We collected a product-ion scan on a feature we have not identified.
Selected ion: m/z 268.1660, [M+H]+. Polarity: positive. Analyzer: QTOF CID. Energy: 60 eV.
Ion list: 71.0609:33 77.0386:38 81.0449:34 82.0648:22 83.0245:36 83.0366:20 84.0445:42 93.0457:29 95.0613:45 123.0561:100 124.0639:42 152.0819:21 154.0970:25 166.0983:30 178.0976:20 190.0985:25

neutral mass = 267.1583
precursor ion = C13H22N3O3+
fragments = 123.0561 C6H7N2O+; 95.0613 C5H7N2+; 84.0445 C4H6NO+
formula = C13H21N3O3
rdbe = 5
groups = alcohol; methoxy; aniline nitrogen; pyrimidine
name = 4-{[(4-methoxy-6-methylpyrimidin-2-yl)(methyl)amino]methyl}oxan-4-ol
smiles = COc1cc(C)nc(N(C)CC2(O)CCOCC2)n1
